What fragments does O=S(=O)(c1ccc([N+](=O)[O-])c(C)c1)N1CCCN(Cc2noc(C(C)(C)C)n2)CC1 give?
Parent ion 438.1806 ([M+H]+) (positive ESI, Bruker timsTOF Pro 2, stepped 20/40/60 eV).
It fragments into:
30-100%: 312.1031. 5-30%: 438.1812	111.0922	112.0996	269.0604	82.0655. 0-5%: 257.0600.
CCS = 210.2
